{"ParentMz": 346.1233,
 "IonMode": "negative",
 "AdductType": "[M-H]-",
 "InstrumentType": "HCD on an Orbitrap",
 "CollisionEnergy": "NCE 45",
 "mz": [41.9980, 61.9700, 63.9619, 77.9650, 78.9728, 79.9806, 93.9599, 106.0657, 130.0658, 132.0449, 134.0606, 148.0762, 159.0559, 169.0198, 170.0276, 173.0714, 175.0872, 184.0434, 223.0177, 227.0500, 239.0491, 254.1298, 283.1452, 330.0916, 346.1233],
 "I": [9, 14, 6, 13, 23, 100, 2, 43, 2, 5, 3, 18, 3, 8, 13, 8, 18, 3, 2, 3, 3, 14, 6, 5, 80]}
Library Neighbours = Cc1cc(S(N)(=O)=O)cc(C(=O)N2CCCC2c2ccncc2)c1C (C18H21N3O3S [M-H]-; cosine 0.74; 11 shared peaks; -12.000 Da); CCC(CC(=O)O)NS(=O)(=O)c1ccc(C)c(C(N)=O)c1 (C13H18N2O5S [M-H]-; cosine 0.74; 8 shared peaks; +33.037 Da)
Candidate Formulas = C11H20F3N3O6 (+0.5 ppm), C17H21N3O3S (+0.6 ppm), C10H21N9OS2 (-1.4 ppm), C12H22ClN7OS (+3.1 ppm); 37 CHNOPSFCl formulas within 5 ppm
Formula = C17H21N3O3S
Precursor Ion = C17H20N3O3S-
Fragments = 175.0872 C10H11N2O-, 148.0762 C9H10NO-, 106.0657 C7H8N-, 79.9806 H2NO2S-, 78.9728 HNO2S-
Smiles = C1(c2cccn2C)CCCN1C(=O)c1cccc(S(N)(=O)=O)c1C
